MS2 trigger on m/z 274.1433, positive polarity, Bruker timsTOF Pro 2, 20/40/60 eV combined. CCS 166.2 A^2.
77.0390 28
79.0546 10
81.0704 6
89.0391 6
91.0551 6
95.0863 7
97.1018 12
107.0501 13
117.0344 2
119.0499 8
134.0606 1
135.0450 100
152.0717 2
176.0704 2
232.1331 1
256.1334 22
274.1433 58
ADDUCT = [M+H-CH3OH]+
NEUTRAL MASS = 305.1627
FORMULA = C17H23NO4
FRAGMENTS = 256.1334 C16H18NO2+, 135.0450 C8H7O2+, 107.0501 C7H7O+, 97.1018 C7H13+, 77.0390 C6H5+
GROUPS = carboxylic acid, amide, methoxy, benzene ring
SMILES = COC1CCCC(CC(=O)NCc2cccc(C(=O)O)c2)C1
